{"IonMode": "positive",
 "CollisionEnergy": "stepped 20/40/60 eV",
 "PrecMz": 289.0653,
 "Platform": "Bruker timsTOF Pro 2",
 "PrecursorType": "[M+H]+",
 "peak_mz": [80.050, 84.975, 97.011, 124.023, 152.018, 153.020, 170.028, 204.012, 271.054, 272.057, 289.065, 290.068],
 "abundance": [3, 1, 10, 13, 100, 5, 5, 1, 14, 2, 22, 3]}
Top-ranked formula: C14H12N2O3S
Tentative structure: O=C(Nc1ccc2c(c1)OCO2)c1csc(C2CC2)n1
